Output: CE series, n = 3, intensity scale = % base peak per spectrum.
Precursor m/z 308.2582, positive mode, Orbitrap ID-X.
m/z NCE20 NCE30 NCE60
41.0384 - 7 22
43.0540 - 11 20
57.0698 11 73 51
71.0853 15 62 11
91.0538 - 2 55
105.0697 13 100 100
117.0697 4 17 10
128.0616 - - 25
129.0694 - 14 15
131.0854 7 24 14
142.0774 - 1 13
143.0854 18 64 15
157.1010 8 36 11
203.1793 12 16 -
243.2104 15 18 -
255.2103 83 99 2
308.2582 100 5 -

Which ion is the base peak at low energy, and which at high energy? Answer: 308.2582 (C19H34NO2+) and 105.0697 (C8H9+), respectively.
{"adduct": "[M+H]+", "fragments": "255.2103 C19H27+; 243.2104 C18H27+; 203.1793 C15H23+; 157.1010 C12H13+; 143.0854 C11H11+; 142.0774 C11H10+; 131.0854 C10H11+; 129.0694 C10H9+", "formula": "C19H33NO2", "class": "Organic nitrogen compounds > Organonitrogen compounds > Amines", "name": "Fingolimod", "smiles": "CCCCCCCCc1ccc(CCC(N)(CO)CO)cc1"}
